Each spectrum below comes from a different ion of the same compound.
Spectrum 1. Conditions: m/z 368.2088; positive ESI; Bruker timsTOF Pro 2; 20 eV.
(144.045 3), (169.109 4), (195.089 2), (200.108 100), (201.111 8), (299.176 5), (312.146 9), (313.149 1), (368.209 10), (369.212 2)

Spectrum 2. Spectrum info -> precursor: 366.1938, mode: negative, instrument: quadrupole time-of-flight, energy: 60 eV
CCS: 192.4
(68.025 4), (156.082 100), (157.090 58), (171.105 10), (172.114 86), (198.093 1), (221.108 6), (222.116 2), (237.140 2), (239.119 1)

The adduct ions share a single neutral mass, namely 367.2015 from 368.2088 as [M+H]+, 367.2011 from 366.1938 as [M-H]-.
{"formula": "C20H25N5O2", "fragments": "from the [M-H]- precursor, 221.108 C15H13N2-, 172.114 C12H14N-, 171.105 C12H13N-, 157.090 C11H11N-, 156.082 C11H10N-", "smiles": "CC(C)(C)c1ccc2cc(C(=O)N3CCOC(Cn4ccnn4)C3)[nH]c2c1"}
